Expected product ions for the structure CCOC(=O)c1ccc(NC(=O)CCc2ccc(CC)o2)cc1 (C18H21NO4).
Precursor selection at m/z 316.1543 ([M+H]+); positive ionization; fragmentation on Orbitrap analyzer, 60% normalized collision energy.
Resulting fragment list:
138.0547;108 = C7H8NO2+
120.0440;112 = C7H6NO+
109.0644;1000 = C7H9O+
95.0852;22 = C7H11+
95.0487;30 = C6H7O+
94.0647;104 = C6H8N+
81.0695;47 = C6H9+
79.0538;38 = C6H7+
67.0539;22 = C5H7+
57.0332;28 = C3H5O+
43.0177;150 = C2H3O+
